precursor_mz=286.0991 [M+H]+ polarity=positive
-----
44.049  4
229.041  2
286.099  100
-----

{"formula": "C17H16ClNO", "class": "Dibenzoxepines", "smiles": "CN1CC2c3ccccc3Oc3ccc(Cl)cc3C2C1", "name": "Asenapine", "instrument": "Orbitrap ID-X", "collision_energy": "NCE 20%"}
